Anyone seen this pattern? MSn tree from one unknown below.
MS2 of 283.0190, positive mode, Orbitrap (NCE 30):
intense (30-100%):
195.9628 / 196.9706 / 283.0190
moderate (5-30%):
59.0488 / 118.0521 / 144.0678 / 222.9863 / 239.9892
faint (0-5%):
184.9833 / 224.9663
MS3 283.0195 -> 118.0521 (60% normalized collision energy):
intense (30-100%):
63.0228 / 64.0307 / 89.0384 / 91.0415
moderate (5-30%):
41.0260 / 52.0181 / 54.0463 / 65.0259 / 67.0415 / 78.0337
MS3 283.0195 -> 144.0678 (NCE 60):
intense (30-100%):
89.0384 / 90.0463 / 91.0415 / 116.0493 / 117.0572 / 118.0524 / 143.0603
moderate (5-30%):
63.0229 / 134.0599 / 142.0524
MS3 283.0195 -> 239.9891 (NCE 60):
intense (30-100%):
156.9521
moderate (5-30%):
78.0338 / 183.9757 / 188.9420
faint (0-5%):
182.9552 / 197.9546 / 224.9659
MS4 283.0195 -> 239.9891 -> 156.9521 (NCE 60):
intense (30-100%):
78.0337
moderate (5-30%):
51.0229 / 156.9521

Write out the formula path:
C10H12BrN4O+ -(CH3N2)-> C9H9BrN2O+ -(C4H5NO)-> C5H4BrN+
- State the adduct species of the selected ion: [M+H]+
- So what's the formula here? C10H11BrN4O
- Propose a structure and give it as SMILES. COCCn1cc(-c2cncc(Br)c2)nn1
